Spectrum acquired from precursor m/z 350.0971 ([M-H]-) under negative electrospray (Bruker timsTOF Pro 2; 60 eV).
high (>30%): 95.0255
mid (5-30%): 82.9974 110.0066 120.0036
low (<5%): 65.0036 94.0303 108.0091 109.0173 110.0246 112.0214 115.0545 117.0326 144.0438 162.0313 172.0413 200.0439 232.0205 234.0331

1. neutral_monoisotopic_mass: 351.1041
2. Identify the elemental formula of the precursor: C19H16N3O2S-
3. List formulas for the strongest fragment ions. 120.0036 C7H4S-, 95.0255 C4H3N2O-, 82.9974 C4H3S-
4. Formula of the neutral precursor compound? C19H17N3O2S
5. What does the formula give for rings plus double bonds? 13
6. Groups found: amide; benzene ring; thiophene
7. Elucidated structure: c1ccsc1CN(C(=O)c1ccc(=O)[nH]n1)C1Cc2ccccc2C1
